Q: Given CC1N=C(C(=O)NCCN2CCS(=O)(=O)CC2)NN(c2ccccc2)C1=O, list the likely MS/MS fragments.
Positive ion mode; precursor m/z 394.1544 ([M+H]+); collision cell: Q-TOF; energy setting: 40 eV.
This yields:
[259.1194,100] [C13H15N4O2+]|[140.0825,54] [C6H10N3O+]|[231.1244,53] [C12H15N4O+]|[118.0655,44] [C8H8N+]|[162.0591,31] [C6H12NO2S+]|[160.0875,30] [C9H10N3+]|[123.0557,29] [C6H7N2O+]|[214.0981,23] [C12H12N3O+]|[171.0558,21] [C10H7N2O+]|[188.0828,15] [C10H10N3O+]|[114.0667,14] [C4H8N3O+]|[170.0719,12] [C10H8N3+]
Ion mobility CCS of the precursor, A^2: 204.4
